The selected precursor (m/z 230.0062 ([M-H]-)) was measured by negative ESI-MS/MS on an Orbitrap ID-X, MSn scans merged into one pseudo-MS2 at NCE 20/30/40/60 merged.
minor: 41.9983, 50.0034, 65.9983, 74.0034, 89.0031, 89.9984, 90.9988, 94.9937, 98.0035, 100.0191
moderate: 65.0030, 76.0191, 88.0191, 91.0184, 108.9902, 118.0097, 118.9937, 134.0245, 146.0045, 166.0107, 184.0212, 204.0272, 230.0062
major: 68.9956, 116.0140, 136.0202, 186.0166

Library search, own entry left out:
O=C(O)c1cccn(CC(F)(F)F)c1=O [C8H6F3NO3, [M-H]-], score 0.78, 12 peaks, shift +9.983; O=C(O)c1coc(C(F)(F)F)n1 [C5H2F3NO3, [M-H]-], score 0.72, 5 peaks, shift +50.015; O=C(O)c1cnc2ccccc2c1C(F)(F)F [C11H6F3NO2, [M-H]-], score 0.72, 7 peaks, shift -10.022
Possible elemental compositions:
C6H11ClFNO3S (+1.1 ppm), C6H9Cl2F2N3 (-3.0 ppm), C15H5NS (-3.4 ppm), C9H4F3NO3 (-3.7 ppm), C7H4ClF2N5 (+5.0 ppm); 11 CHNOPSFCl formulas within 5 ppm
Elemental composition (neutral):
C9H4F3NO3
Which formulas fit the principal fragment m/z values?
186.0166 C8H3F3NO-; 116.0140 C7H2NO-; 68.9956 CF3-
Contained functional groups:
carboxylic acid; benzene ring; trifluoromethyl
Any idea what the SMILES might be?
FC(F)(F)c1nc2ccc(C(=O)O)cc2o1
